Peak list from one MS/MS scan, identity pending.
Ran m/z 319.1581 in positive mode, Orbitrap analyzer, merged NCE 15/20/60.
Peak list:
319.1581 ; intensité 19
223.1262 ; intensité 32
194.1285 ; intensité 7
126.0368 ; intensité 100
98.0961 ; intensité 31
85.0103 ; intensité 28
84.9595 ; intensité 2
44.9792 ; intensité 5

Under [M+H]+, neutral M equals 319.1581 - 1.0073 = 318.1508 Da.
Within 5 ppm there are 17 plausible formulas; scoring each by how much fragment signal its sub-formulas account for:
C16H22N4OS -1.9 ppm, 99%
C8H24ClFN8S -2.8 ppm, 36%
C9H19FN10S +2.9 ppm, 95%
Formula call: C16H22N4OS | -1.9 ppm | RDBE 8
Sub-formulas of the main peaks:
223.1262 C12H19N2S+, loss of C4H4N2O
194.1285 C10H16N3O+, loss of C6H7NS
126.0368 C6H8NS+, loss of C10H15N3O
98.0961 C6H12N+, loss of C10H11N3OS
Give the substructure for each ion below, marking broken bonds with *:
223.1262 *CC1CCN(Cc2sc(C)nc2C)CC1
194.1285 *N1CCC(COc2cnccn2)CC1
126.0368 *Cc1sc(C)nc1C
Conclusion: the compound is Cc1nc(C)c(CN2CCC(COc3cnccn3)CC2)s1, formula C16H22N4OS.
Heads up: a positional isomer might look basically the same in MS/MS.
